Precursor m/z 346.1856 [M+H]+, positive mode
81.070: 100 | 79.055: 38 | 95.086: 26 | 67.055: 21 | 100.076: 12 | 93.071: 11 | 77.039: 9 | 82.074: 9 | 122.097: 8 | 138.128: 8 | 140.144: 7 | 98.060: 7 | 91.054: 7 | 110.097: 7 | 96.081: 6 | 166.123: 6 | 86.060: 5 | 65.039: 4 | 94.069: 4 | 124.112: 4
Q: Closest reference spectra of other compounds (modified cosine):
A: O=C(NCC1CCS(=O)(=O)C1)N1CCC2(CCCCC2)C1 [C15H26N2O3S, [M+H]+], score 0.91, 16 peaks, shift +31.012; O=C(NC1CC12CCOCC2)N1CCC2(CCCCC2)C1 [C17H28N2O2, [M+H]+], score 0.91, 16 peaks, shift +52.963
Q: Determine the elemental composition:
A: C15H22F3N5O
Q: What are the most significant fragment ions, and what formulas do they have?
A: 100.076 C5H10NO+, 95.086 C7H11+, 81.070 C6H9+, 79.055 C6H7+, 67.055 C5H7+
Q: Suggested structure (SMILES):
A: N1(C(=O)NC(C)c2nnc(C(F)(F)F)[nH]2)CCC(C2CCCC2)C1
Q: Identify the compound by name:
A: 3-cyclopentyl-N-{1-[5-(trifluoromethyl)-4H-1,2,4-triazol-3-yl]ethyl}pyrrolidine-1-carboxamide
Q: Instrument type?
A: Bruker timsTOF Pro 2
Q: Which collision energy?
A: 60 eV
Q: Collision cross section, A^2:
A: 183.4
